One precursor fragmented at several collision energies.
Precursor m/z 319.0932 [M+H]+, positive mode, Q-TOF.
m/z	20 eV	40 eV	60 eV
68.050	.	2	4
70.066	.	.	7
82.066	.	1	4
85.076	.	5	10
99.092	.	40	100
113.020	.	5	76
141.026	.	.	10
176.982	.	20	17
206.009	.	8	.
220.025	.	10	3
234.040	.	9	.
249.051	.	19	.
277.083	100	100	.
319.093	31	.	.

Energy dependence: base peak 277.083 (C11H15F2N2O2S+) at low CE -> 99.092 (C5H11N2+) at high CE.
Formula	C13H16F2N2O3S
Smiles	C(C)(=O)N1CCCN(S(=O)(=O)c2cc(F)cc(F)c2)CC1
